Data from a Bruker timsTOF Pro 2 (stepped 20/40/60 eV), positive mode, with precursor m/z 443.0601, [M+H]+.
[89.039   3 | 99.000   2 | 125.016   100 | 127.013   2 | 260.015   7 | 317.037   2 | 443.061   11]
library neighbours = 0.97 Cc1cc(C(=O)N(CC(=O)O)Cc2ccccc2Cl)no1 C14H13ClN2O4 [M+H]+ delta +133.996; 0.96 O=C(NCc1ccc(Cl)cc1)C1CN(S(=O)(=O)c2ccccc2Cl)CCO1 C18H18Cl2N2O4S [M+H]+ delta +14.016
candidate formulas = C12H20Cl2N8O2S2 (+0.1 ppm), C16H14F4O10 (+1.2 ppm), C19H20Cl2N2O4S (+1.7 ppm), C14H13F2N8O3PS (-2.0 ppm), C26H10ClF3N2 (+9.9 ppm); 373 CHNOPSFCl formulas within 10 ppm
formula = C19H20Cl2N2O4S
precursor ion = C19H21Cl2N2O4S+
fragments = 125.016 C7H6Cl+
rdbe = 10
smiles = CN(Cc1ccc(Cl)cc1)C(=O)C1CN(S(=O)(=O)c2ccccc2Cl)CCO1
